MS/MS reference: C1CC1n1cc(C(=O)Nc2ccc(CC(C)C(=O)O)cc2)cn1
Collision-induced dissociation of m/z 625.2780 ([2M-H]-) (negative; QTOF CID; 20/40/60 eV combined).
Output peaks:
strong (>30%): 312.1350 [C17H18N3O3-]
medium (5-30%): 112.0045 228.1134 [C13H14N3O-] 268.1469 [C16H18N3O-]
